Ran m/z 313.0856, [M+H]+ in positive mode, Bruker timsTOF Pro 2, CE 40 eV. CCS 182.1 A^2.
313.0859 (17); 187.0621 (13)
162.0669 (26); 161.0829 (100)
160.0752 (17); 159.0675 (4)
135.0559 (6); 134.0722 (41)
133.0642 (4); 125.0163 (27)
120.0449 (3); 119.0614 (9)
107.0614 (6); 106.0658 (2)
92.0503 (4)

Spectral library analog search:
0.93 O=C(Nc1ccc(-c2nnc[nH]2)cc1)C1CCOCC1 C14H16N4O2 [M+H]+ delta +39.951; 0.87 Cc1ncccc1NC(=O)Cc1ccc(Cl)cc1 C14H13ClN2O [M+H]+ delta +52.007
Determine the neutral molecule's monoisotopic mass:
312.0778
Candidate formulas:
C13H13F5O3 (-0.5 ppm), C16H13ClN4O (+1.7 ppm), C8H17ClN6O3S (+3.8 ppm), C12H19Cl2FN2O2 (-7.8 ppm), C11H15F3N2O3S (+8.9 ppm); 70 CHNOPSFCl formulas within 10 ppm
Deduce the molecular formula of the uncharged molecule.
C16H13ClN4O
Are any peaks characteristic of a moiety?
125.0163 = chlorobenzyl
Molecular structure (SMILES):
c1(-c2nnc[nH]2)ccc(NC(=O)Cc2cccc(Cl)c2)cc1
